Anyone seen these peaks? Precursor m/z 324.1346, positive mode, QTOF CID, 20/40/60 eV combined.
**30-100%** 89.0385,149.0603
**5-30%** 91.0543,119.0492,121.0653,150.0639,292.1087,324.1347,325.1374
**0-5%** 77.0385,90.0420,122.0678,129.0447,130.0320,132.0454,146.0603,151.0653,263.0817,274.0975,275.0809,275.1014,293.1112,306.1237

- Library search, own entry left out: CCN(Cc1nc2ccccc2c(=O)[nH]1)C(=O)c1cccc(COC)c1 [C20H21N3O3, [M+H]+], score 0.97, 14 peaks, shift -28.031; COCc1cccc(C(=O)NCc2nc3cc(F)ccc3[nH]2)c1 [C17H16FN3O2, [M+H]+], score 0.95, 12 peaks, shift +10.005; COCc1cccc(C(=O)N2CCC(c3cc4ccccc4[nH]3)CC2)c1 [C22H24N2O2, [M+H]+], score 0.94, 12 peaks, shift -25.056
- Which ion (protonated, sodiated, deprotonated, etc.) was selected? [M+H]+
- Possible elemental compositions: C18H17N3O3 (+1.0 ppm), C11H23ClN5O2P (-1.4 ppm), C15H18FN3O4 (-2.5 ppm), C11H22N3O6P (+8.4 ppm); 44 CHNOPSFCl formulas within 10 ppm
- Give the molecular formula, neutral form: C18H17N3O3
- Product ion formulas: 149.0603 C9H9O2+, 121.0653 C8H9O+, 119.0492 C8H7O+, 91.0543 C7H7+, 89.0385 C7H5+
- Translate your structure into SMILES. COCc1cccc(C(=O)NCc2nc3ccccc3c(=O)[nH]2)c1
